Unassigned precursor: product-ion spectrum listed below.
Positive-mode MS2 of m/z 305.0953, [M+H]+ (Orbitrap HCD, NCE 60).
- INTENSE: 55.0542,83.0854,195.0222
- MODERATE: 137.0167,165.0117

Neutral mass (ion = [M+H]+): 305.0953 - 1.0073 = 304.0880 Da.
formula_candidates=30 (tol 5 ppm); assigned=C15H16N2O3S; error=-0.5 ppm; rdbe=9
My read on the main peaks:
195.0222 C8H7N2O2S+, loss of C7H10O
165.0117 C7H5N2OS+, loss of C8H12O2
137.0167 C6H5N2S+, loss of C9H12O3
83.0854 C6H11+, loss of C9H6N2O3S
55.0542 C4H7+, loss of C11H10N2O3S
For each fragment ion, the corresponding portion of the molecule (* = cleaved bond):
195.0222 *Nc1nc2cc3c(cc2s1)OCO3
83.0854 *C1CCCCC1
Taken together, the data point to O=C(Nc1nc2cc3c(cc2s1)OCO3)C1CCCCC1 (C15H16N2O3S).
